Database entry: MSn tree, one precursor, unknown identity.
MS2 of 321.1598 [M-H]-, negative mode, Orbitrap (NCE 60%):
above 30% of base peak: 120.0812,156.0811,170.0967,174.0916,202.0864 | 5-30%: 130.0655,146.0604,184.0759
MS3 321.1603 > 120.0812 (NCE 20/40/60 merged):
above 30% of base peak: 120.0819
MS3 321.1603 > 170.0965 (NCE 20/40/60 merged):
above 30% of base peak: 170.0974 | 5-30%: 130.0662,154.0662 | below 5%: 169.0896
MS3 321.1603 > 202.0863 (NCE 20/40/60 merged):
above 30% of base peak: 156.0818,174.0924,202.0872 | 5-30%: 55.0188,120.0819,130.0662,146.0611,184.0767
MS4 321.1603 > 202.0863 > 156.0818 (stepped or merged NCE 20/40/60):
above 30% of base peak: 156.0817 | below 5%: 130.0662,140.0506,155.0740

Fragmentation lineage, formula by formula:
C20H21N2O2- -(C12H11NO2)-> C8H10N-
C20H21N2O2- -(C8H9NO2)-> C12H12N-
C20H21N2O2- -(C8H9N)-> C12H12NO2- -(CH2O2)-> C11H10N-
Neutral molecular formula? C20H22N2O2
Give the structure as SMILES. Cc1cccc(C)c1NC(=O)C1CC(=O)N(Cc2ccccc2)C1
